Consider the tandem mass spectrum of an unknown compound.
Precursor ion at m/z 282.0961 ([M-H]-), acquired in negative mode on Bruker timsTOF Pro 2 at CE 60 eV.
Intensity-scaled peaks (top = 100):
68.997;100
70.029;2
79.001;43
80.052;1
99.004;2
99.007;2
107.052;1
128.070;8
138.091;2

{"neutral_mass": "283.1031", "precursor_ion": "C11H15F3NO4-", "fragments": "128.070 C4H9F3N-, 79.001 C2HF2O-, 68.997 CF3-", "formula": "C11H16F3NO4", "rdbe": "3", "groups": "carboxylic acid; amide; pyrrolidine; trifluoromethyl", "smiles": "CC1(C(=O)O)CCN(C(=O)CCOCC(F)(F)F)C1"}
